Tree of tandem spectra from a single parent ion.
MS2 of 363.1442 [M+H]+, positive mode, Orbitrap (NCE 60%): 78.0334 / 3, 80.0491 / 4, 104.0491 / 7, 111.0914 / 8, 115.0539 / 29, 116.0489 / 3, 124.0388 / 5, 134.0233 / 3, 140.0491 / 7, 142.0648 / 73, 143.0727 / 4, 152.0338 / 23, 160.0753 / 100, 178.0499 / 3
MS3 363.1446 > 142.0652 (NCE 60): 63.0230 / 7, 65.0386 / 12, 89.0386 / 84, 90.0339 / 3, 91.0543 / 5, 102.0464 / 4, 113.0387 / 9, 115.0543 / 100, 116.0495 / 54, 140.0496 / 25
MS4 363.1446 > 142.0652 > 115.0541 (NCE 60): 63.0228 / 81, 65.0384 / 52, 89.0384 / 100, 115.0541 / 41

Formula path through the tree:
C20H19N4O3+ -(C10H11N3O3)-> C10H8N+ -(CHN)-> C9H7+
FORMULA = C20H18N4O3
SMILES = Cc1cc2ccccc2nc1C(=O)N1CC2CC1C2c1ocnc1C(N)=O
